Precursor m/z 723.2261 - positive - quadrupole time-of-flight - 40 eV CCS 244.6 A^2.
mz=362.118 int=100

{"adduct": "[2M+H]+", "formula": "C17H19N3O4S"}
